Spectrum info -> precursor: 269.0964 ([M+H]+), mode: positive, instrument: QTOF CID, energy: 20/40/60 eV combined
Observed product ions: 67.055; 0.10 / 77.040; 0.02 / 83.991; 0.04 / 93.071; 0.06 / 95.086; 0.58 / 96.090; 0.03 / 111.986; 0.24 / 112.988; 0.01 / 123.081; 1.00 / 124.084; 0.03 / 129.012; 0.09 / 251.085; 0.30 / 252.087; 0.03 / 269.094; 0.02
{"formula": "C12H16N2O3S", "smiles": "O=C(NC1CCCCCC1C(=O)O)c1cscn1"}
